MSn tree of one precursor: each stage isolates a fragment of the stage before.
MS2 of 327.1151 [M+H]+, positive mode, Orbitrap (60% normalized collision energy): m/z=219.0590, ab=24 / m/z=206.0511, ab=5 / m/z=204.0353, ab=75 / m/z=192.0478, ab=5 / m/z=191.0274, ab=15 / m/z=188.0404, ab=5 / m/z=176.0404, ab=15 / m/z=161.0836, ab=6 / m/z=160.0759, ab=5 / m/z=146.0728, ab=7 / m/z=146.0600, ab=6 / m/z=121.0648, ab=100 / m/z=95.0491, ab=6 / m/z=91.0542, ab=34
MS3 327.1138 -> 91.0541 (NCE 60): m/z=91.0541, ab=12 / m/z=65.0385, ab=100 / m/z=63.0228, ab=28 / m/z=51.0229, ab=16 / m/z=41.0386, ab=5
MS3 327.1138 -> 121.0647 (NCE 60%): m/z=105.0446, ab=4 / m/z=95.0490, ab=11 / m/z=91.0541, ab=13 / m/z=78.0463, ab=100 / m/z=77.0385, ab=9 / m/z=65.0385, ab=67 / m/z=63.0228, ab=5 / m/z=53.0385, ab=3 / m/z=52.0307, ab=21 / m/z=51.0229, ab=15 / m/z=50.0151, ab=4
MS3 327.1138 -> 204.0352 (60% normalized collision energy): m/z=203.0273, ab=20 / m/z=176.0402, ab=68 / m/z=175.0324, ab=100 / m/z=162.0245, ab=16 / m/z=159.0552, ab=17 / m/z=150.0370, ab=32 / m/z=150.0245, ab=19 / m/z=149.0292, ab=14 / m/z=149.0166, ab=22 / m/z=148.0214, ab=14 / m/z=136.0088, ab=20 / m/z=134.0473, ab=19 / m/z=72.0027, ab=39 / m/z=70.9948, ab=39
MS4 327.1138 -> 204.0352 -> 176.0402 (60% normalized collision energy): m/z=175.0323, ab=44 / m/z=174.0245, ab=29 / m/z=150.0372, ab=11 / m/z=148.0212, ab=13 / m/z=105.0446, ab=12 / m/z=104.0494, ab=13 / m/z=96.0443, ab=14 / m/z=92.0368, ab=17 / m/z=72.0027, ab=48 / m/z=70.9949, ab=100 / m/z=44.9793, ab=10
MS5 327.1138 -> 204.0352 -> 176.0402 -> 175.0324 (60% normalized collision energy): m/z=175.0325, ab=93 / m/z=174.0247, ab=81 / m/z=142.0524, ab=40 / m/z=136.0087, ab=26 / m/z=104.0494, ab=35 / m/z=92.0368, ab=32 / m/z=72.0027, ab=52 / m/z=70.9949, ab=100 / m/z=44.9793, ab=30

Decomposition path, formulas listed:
C18H19N2O2S+ -(C11H12N2O2S)-> C7H7+
C18H19N2O2S+ -(C10H10N2OS)-> C8H9O+
C18H19N2O2S+ -(C8H11O)-> C10H8N2OS+ -(CO)-> C9H8N2S+ -(H)-> C9H7N2S+
Q: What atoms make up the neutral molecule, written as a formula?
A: C18H18N2O2S
Q: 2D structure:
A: COc1ccc(Nc2nc(Cc3cccc(OC)c3)cs2)cc1
